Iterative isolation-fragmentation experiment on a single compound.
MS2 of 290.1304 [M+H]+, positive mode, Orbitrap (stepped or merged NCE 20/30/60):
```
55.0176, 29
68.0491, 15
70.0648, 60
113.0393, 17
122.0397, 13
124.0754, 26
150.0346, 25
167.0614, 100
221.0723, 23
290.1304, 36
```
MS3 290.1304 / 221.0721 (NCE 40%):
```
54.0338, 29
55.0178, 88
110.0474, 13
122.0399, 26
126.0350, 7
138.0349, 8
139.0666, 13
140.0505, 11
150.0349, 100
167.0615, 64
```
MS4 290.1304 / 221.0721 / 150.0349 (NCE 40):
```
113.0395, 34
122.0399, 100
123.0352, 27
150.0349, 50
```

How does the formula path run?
C15H17FN3O2+, minus C4H7N gives C11H10FN2O2+
Q: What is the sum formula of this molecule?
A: C15H16FN3O2
Q: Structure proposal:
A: Fc1ccc(OCc2noc(C3CC34CCNC4)n2)cc1
